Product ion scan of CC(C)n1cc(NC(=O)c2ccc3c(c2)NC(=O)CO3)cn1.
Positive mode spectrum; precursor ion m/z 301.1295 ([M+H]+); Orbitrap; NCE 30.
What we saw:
over 30%: [176.034 [C9H6NO3+], 259.082 [C12H11N4O3+]]
5 to 30%: [110.035 [C4H4N3O+], 150.055 [C8H8NO2+], 301.129 [C15H17N4O3+]]
